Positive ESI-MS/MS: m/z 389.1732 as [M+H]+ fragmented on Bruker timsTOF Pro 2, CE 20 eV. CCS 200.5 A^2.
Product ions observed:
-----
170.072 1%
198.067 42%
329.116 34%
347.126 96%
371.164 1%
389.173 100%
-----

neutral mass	388.1648
precursor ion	C21H21N6O2+
neutral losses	C3H6 (propene) to 347.126
formula	C21H20N6O2
groups	amide, aniline nitrogen, benzene ring, furan, pyrazole, pyrimidine
smiles	CC(C)n1nc(-c2ccco2)cc1NC(=O)c1cccc(Nc2ncccn2)c1
